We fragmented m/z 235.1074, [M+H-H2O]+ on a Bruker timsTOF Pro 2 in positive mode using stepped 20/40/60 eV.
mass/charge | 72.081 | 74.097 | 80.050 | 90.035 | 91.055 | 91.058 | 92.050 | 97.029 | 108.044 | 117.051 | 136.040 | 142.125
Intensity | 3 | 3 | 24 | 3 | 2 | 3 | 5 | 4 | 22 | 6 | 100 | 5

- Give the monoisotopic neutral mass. 252.1110
- Precursor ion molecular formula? C12H15N2O3+
- What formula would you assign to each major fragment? 136.040 C7H6NO2+, 108.044 C6H6NO+, 97.029 C5H5O2+, 92.050 C6H6N+, 80.050 C5H6N+
- Proposed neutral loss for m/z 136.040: C5H9NO
- Write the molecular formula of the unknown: C12H16N2O4
- Unsaturation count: 6
- Does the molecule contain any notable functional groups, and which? carboxylic acid; amide; pyridine
- Elucidated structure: CCCN(CC(=O)O)C(=O)c1ccc(C)[nH]c1=O
